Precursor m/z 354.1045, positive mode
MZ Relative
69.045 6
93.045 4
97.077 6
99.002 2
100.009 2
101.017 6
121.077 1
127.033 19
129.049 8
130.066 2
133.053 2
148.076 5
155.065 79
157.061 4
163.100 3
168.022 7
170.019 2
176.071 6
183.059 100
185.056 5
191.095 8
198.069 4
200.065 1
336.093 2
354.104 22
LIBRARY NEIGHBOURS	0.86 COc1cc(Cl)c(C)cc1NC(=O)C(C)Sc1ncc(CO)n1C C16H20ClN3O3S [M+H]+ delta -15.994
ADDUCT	[M+H]+
FORMULA	C16H20ClN3O2S
FRAGMENTS	183.059 C8H11N2OS+, 168.022 C8H7ClNO+, 129.049 C5H9N2S+, 101.017 C3H5N2S+, 97.077 C5H9N2+
SMILES	CCn1ccnc1SC(C)C(=O)Nc1cc(C)c(Cl)cc1OC
NAME	N-(4-chloro-2-methoxy-5-methylphenyl)-2-[(1-ethyl-1H-imidazol-2-yl)sulfanyl]propanamide
INSTRUMENT	Bruker timsTOF Pro 2
COLLISION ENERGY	stepped 20/40/60 eV
CCS	188.3
